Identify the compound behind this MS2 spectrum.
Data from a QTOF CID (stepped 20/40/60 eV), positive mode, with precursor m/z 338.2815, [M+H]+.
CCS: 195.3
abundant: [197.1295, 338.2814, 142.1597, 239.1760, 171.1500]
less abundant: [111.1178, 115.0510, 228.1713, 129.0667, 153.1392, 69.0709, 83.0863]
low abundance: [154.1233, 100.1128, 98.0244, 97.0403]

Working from [M+H]+: M = 338.2815 - 1.0073 = 337.2742 Da.
Candidate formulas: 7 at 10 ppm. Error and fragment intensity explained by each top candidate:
C12H35N9S +1.8 ppm, 81%
C19H35N3O2 +3.8 ppm, 100%
C14H36ClN7 +6.4 ppm, 67%
C24H35N -8.1 ppm, 31%
C12H32FN9O +8.4 ppm, 62%
The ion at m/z 171.1500 discriminates the candidates: C19H35N3O2 gives C9H19N2O+, while C12H35N9S offers no subformula.
Formula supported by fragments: C19H35N3O2, +3.8 ppm, RDBE 4.
Here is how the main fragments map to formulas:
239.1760 C13H23N2O2+, loss of C6H13N
228.1713 C11H22N3O2+, loss of C8H14
197.1295 C10H17N2O2+, loss of C9H19N
171.1500 C9H19N2O+, loss of C10H17NO
142.1597 C9H20N+, loss of C10H16N2O2
115.0510 C4H7N2O2+, loss of C15H29N
111.1178 C8H15+, loss of C11H21N3O2
Compound: C1CCCCCC(N(C)C(=O)NCCC(=O)NC2CCCCC2)C1; Formula: C19H35N3O2
